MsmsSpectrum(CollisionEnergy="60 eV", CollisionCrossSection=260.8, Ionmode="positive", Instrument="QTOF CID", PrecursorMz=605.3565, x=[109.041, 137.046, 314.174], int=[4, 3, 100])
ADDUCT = [2M+Na]+
NEUTRAL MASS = 291.1834
FORMULA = C17H25NO3
FRAGMENTS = 314.174 C17H25NNaO3+
SMILES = Cc1cc(OCC(=O)NCC2CCCO2)ccc1C(C)C
